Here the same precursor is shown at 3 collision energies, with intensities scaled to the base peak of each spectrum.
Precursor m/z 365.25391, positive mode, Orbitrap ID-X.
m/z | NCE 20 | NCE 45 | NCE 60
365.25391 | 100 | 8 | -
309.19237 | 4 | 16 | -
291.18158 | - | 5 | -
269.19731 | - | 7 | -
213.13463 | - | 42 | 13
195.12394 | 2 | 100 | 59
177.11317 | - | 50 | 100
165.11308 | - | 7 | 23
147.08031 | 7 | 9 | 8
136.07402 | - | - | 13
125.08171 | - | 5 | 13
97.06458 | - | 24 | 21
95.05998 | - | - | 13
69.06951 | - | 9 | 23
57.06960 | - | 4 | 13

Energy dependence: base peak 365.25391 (C19H33N4O3+) at low CE -> 177.11317 (C9H13N4+) at high CE.
Question: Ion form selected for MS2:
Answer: [M+H]+
Question: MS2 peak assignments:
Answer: 309.19237 C15H25N4O3+, 195.12394 C9H15N4O+, 177.11317 C9H13N4+, 165.11308 C8H13N4+, 136.07402 C6H8N4+, 125.08171 C5H9N4+, 97.06458 C6H9O+, 69.06951 C5H9+
Question: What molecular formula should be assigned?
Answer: C19H32N4O3
Question: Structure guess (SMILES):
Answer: CC(C)Cn1c(C2CCCO2)nnc1N1CC(C)OC2(CCOCC2)C1
